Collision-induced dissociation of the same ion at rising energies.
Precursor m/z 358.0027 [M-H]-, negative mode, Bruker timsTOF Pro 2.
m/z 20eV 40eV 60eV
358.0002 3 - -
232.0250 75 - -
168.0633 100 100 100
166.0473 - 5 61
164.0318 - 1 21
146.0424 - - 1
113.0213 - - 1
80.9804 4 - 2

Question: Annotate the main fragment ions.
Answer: 232.0250 C9H8F2NO2S-, 168.0633 C9H8F2N-, 166.0473 C9H6F2N-
Question: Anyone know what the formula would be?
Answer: C14H11F2NO4S2
Question: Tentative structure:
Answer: O=C(O)c1csc(S(=O)(=O)N2CCCc3c(F)cc(F)cc32)c1
Question: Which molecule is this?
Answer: 5-[(5,7-difluoro-1,2,3,4-tetrahydroquinolin-1-yl)sulfonyl]thiophene-3-carboxylic acid
